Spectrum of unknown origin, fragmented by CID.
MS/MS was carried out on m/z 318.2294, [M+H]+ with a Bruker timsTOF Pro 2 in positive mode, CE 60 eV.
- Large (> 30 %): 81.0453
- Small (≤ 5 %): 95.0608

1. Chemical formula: C17H27N5O
2. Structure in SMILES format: C1(c2cnn(C)c2)OCCCC1NCc1cnn(C(C)(C)C)c1
